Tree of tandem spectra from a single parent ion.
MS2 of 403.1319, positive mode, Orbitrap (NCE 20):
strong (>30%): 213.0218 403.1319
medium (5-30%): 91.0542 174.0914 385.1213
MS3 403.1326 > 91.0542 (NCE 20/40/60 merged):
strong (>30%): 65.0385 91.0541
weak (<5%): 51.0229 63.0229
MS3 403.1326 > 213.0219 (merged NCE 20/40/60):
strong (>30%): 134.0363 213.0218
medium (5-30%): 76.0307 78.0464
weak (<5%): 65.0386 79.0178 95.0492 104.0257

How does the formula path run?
C20H23N2O5S+ -(C13H16N2O5S)-> C7H7+
C20H23N2O5S+ -(C11H14N2O)-> C9H9O4S+
What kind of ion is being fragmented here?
[M+H]+
Molecular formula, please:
C20H22N2O5S
Any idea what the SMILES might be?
COc1ccc(S(C)(=O)=O)cc1C(=O)NC1CCN(Cc2ccccc2)C1=O
